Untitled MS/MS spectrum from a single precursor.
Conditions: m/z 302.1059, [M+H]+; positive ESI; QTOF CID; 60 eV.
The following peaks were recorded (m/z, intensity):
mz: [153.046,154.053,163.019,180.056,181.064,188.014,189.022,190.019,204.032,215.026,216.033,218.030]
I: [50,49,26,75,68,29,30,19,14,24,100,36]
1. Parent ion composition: C16H17ClN3O+
2. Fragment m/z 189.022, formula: C10H6ClN2+
3. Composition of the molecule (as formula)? C16H16ClN3O
4. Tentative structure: CC1(C)CN(c2c(C#N)cnc3c(Cl)cccc23)CC1O
